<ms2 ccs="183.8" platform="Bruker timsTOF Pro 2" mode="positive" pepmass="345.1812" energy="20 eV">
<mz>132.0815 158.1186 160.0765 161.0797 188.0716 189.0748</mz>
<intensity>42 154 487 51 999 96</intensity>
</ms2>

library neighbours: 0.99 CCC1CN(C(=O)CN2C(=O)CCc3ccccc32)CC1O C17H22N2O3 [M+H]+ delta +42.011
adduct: [M+H]+
neutral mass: 344.1736
candidate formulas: C19H24N2O4 (+0.9 ppm), C13H30Cl2N4O2 (-1.9 ppm), C15H28F3O3P (+3.2 ppm), C12H21FN8O3 (+5.4 ppm), C9H23ClF2N10 (-7.1 ppm); 51 CHNOPSFCl formulas within 10 ppm
formula: C19H24N2O4
rdbe: 9
smiles: C(=O)(O)CCC1CCN(C(=O)CN2C(=O)CCc3ccccc32)CC1
